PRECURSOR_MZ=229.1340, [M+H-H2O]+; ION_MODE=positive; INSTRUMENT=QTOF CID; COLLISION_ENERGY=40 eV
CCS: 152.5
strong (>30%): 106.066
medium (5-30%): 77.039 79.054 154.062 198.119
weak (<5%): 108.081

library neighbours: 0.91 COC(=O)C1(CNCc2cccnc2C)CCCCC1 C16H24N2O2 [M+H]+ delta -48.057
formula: C14H18N2O2
name: rac-N-[(2R,3S)-2-ethenyloxolan-3-yl]-4-ethylpyridine-2-carboxamide
smiles: C=CC1OCCC1NC(=O)c1cc(CC)ccn1
